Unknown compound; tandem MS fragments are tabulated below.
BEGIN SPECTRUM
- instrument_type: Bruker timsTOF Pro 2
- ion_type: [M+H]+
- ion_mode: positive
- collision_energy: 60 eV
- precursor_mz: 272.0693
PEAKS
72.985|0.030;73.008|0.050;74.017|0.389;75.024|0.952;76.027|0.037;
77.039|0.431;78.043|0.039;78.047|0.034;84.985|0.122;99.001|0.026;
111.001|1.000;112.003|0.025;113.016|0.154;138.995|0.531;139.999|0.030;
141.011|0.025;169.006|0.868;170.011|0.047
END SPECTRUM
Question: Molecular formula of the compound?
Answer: C12H14ClNO4
Question: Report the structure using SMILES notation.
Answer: CN(CCC(=O)O)Cc1cc(Cl)c2c(c1)OCO2
